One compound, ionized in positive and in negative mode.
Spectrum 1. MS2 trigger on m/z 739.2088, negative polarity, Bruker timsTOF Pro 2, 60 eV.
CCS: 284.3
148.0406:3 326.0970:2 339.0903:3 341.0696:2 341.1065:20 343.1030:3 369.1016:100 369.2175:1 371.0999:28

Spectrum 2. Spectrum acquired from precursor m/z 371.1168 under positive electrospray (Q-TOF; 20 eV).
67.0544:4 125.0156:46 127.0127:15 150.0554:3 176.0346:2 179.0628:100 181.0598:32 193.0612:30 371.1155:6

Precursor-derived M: 370.1080 from 739.2088 as [2M-H]-, 370.1095 from 371.1168 as [M+H]+.
formula	C20H19ClN2O3
fragments	from the [2M-H]- precursor, 369.1016 C20H18ClN2O3-, 341.1065 C19H18ClN2O2-, 339.0903 C19H16ClN2O2-, 148.0406 C8H6NO2-
smiles	O=C1COc2ccc(C(=O)NC(c3ccc(Cl)cc3)C3CCC3)cc2N1
